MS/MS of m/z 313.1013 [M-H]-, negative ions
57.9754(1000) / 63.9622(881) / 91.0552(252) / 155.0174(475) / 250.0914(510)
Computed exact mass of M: 314.1089. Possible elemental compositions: C17H18N2O2S (-1.0 ppm), C8H20FN6O2PS (-1.4 ppm), C9H20ClFN6OS (-1.9 ppm), C14H19FN2O3S (-4.7 ppm); 25 CHNOPSFCl formulas within 5 ppm. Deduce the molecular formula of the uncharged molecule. C17H18N2O2S. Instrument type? Orbitrap ID-X. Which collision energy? 60% (normalized).
